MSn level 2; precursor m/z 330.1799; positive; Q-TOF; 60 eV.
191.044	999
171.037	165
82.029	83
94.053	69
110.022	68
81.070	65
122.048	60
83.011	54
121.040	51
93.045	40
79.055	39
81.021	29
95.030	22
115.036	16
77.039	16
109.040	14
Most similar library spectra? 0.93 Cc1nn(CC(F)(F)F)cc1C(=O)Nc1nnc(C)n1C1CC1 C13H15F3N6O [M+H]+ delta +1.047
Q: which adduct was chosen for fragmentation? [M+H]+
What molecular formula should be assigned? C16H22F3N3O
The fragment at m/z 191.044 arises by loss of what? C9H17N
Structure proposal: Cc1nn(CC(F)(F)F)cc1C(=O)N1CC2(CCC2)C1C(C)C
What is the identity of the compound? 2-[3-methyl-1-(2,2,2-trifluoroethyl)-1H-pyrazole-4-carbonyl]-1-(propan-2-yl)-2-azaspiro[3.3]heptane
